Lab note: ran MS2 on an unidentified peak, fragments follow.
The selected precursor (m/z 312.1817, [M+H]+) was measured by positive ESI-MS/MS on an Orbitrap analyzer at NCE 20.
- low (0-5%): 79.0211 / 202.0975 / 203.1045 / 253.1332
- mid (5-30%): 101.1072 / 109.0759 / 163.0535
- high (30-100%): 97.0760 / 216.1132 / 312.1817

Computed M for [M+H]+: 312.1817 - 1.0073 = 311.1744
Mass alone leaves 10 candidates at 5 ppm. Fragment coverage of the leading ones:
C17H21N5O -0.6 ppm, 98%
C9H23ClFN9 -1.5 ppm, 76%
C14H22FN5O2 -4.3 ppm, 48%
C17H21N5O (-0.6 ppm, RDBE 10) gives the best fit to the product ions.
Which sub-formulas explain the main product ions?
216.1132 C12H14N3O+, loss of C5H8N2
109.0759 C6H9N2+, loss of C11H13N3O
97.0760 C5H9N2+, loss of C12H13N3O
Likely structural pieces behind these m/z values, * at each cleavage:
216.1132 *CNc1ncc(-c2ccc(OC)cc2)n1C
109.0759 *Cc1nccn1CC
97.0760 *c1nccn1CC
The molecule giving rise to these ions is CCn1ccnc1CNc1ncc(-c2ccc(OC)cc2)n1C (C17H21N5O).
